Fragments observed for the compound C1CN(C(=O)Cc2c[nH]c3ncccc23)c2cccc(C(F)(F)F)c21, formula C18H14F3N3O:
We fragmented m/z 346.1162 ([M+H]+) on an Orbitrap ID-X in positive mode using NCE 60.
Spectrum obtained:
159.0553 -> I=11 C9H7N2O+; 133.0759 -> I=5 C8H9N2+; 132.0680 -> I=22 C8H8N2+; 131.0602 -> I=100 C8H7N2+; 104.0492 -> I=2
